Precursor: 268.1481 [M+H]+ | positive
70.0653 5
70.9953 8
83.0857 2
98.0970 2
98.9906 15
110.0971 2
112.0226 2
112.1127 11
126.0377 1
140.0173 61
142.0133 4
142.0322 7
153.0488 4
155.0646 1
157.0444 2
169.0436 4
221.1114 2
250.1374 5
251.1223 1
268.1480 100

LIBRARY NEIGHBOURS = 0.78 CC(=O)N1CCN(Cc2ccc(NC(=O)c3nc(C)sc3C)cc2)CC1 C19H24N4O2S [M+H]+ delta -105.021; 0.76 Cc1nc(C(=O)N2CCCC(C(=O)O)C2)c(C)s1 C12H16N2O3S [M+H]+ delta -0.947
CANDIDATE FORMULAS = C13H21N3OS (+1.1 ppm), C10H19F2N3O3 (+5.1 ppm), C18H18FN (-5.6 ppm); 14 CHNOPSFCl formulas within 10 ppm
FORMULA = C13H21N3OS
FRAGMENTS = 250.1374 C13H20N3S+; 169.0436 C7H9N2OS+; 153.0488 C7H9N2S+; 142.0322 C6H8NOS+; 140.0173 C6H6NOS+; 112.1127 C7H14N+; 70.0653 C4H8N+
GROUPS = amide, primary amine, pyrrolidine, thiazole
NAME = 1-[(3R,4S)-1-(2,5-dimethyl-1,3-thiazole-4-carbonyl)-3,4-dimethylpyrrolidin-3-yl]methanamine
SMILES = Cc1nc(C(=O)N2CC(C)C(C)(CN)C2)c(C)s1
INSTRUMENT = Bruker timsTOF Pro 2
COLLISION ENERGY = 20/40/60 eV combined
CCS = 164.9
